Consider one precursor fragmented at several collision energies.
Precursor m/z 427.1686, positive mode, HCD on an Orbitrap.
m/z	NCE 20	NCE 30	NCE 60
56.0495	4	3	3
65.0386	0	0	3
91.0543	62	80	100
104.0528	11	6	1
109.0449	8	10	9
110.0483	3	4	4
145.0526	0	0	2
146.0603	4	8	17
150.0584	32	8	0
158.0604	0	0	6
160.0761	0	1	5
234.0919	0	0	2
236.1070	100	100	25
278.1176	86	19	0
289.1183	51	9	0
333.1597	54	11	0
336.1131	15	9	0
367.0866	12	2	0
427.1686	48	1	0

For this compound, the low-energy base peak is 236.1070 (C16H14NO+) and the high-energy base peak is 91.0543 (C7H7+).
- What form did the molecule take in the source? [M+H]+
- Fragment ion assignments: 336.1131 C16H20N2O4S+, 333.1597 C21H21N2O2+, 289.1183 C15H17N2O4+, 278.1176 C18H16NO2+, 236.1070 C16H14NO+, 150.0584 C5H12NO2S+, 146.0603 C9H8NO+, 104.0528 C4H10NS+
- Empirical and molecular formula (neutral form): C23H26N2O4S
- Resolved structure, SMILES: CSCCC(NC(=O)CCn1ccc2ccc(OCc3ccccc3)cc21)C(=O)O
